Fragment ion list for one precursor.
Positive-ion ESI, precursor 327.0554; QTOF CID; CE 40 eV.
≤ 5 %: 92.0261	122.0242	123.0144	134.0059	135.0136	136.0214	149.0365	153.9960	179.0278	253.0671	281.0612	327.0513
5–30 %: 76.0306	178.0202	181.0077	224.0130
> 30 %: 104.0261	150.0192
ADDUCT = [M+H]+
FORMULA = C15H10N4O3S
SMILES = O=C(Nc1nc(-c2ccccc2)ns1)c1cccc([N+](=O)[O-])c1
